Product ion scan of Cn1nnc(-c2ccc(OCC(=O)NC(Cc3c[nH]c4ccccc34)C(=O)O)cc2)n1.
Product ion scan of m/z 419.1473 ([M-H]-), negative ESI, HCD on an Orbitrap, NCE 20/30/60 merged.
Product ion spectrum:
mass	relative abundance	label
44.9976	17	CHO2-
114.0186	17
118.0288	100
119.0492	27
147.0552	86
204.1013	62
391.1383	17
